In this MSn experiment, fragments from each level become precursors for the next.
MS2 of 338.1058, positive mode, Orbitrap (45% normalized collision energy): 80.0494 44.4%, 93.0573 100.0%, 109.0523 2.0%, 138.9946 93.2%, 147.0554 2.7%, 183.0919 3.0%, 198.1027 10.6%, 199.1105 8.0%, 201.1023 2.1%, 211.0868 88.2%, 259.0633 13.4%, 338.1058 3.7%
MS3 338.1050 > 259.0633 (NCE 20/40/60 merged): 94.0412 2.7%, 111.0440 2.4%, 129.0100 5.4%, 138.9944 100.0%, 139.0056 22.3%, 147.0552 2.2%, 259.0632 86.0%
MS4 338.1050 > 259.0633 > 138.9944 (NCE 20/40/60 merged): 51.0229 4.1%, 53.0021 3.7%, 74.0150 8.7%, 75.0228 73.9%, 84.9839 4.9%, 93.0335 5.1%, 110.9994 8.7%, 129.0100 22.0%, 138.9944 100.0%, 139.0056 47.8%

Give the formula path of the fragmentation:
C19H17ClN3O+ -(C5H5N)-> C14H12ClN2O+ -(C7H8N2)-> C7H4ClO+
Anyone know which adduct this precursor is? [M+H]+
Molecular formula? C19H16ClN3O
Structural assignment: c1(NC(=O)c2ccccc2Cl)cccc(NCc2ccncc2)c1
